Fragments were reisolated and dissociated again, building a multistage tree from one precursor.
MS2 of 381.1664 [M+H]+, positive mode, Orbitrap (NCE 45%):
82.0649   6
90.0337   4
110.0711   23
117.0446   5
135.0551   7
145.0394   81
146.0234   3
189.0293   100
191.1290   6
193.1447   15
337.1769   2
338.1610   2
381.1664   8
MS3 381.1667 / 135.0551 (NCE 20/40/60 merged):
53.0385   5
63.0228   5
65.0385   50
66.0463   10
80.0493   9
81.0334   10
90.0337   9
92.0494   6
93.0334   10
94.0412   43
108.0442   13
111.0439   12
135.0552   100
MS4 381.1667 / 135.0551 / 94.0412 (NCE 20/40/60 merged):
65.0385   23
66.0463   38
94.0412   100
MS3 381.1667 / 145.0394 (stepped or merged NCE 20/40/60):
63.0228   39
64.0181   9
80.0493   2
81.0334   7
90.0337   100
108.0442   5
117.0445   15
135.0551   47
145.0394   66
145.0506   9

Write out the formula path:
C19H21N6O3+, minus C12H14N4O2 gives C7H7N2O+, minus CHN2 gives C6H6O+
C19H21N6O3+, minus C11H16N4O2 gives C8H5N2O+
Question: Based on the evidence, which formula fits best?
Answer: C19H20N6O3
Question: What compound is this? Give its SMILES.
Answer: O=C(c1cccc(-c2noc(=O)[nH]2)c1)N1CCC(c2nnc3n2CCC3)CC1
